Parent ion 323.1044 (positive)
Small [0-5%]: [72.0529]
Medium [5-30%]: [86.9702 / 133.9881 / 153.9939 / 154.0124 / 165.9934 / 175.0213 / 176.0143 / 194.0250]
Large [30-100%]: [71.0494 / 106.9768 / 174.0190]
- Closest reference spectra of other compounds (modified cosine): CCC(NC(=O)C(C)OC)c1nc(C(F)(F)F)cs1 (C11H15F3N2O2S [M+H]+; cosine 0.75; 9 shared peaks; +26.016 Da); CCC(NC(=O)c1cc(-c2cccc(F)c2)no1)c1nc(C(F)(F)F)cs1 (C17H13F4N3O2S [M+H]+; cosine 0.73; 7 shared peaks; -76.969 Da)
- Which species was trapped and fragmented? [M+H]+
- Deduce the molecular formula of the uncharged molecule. C13H17F3N2O2S
- Proposed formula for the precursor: C13H18F3N2O2S+
- What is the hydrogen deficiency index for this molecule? 5
- Putative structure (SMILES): CCC(NC(=O)CC1CCCO1)c1nc(C(F)(F)F)cs1
- Instrument: Bruker timsTOF Pro 2
- Energy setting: 60 eV
- Collision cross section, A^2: 167.9
